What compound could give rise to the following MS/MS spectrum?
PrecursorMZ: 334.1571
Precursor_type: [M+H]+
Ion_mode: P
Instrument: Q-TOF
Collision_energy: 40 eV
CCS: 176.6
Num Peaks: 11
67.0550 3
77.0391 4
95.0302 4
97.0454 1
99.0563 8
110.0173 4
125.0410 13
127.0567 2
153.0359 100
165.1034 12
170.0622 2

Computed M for [M+H]+: 334.1571 - 1.0073 = 333.1498
Accurate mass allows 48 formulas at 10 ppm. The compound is C17H20FN3O3 (+2.9 ppm, 9 rings plus double bonds).
Peak-by-peak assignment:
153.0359 C8H6FO2+, loss of C9H15N3O
125.0410 C7H6FO+, loss of C10H15N3O2
99.0563 C4H7N2O+, loss of C13H14FNO2
95.0302 C6H4F+, loss of C11H17N3O3
Candidate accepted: COc1cccc(C(=O)NC2CCC(Cc3nnc(C)o3)C2)c1F, C17H20FN3O3.
